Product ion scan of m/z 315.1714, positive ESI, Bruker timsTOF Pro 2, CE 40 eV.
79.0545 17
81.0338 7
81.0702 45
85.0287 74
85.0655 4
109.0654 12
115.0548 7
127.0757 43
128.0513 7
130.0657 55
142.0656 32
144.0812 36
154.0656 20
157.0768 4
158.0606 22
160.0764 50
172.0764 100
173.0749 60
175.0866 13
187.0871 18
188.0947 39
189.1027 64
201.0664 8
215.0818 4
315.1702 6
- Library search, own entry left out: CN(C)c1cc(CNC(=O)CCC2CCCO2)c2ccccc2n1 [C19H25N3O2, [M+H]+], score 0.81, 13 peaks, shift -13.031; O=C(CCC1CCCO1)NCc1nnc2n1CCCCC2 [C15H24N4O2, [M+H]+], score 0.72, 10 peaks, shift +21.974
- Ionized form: [M+H]+
- Possible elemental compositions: C15H29ClF2S (-1.7 ppm), C18H22N2O3 (+3.4 ppm), C14H28ClFO4 (-6.0 ppm); 36 CHNOPSFCl formulas within 10 ppm
- Suggest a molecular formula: C18H22N2O3
- Any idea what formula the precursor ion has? C18H23N2O3+
- Best-matching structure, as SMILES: COc1cc(CNC(=O)CCC2CCCO2)c2ccccc2n1
